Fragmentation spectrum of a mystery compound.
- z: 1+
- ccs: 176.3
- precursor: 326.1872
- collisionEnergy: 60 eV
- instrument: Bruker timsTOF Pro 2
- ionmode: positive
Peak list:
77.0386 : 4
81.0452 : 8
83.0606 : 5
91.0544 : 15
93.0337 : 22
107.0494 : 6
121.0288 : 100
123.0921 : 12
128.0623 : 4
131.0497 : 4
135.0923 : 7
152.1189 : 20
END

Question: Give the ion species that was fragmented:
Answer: [M+H]+
Question: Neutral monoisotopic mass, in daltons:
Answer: 325.1790
Question: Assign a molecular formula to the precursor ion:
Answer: C19H24N3O2+
Question: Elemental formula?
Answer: C19H23N3O2
Question: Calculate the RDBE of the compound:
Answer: 10
Question: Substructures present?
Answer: amide, benzene ring, piperidine, pyrazole
Question: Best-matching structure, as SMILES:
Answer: C1CCC(c2ccn[nH]2)CN1C(=O)c1ccccc1OC1CCC1
